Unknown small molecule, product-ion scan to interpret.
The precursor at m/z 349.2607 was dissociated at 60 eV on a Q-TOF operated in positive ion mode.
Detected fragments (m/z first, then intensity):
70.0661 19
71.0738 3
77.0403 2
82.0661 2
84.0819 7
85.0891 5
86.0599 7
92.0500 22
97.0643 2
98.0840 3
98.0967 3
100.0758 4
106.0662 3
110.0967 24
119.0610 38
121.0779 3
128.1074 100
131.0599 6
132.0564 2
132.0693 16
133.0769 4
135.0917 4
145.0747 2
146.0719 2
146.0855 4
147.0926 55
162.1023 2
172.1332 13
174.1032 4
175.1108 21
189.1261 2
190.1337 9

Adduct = [M+H]+
Formula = C19H32N4O2
Name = 1-[(2R,6S)-2,6-dimethylmorpholin-4-yl]-3-[4-(4-methylpyridin-3-yl)piperazin-1-yl]propan-2-ol
Smiles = Cc1ccncc1N1CCN(CC(O)CN2CC(C)OC(C)C2)CC1
